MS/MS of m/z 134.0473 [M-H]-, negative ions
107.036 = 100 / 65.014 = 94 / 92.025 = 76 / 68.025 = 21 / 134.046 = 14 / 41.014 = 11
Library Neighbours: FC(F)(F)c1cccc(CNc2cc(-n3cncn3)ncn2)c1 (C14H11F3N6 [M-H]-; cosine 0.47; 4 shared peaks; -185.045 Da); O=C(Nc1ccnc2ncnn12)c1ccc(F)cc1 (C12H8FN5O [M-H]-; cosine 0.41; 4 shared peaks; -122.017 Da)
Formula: C5H5N5
Rdbe: 6
Class: Organoheterocyclic compounds > Imidazopyrimidines > Purines and purine derivatives
Np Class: Alkaloids > Pseudoalkaloids
Smiles: Nc1ncnc2nc[nH]c12
Name: adenine
Reported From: Homo sapiens, Escherichia coli and 5 more
Instrument: Orbitrap ID-X
Collision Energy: NCE 60%
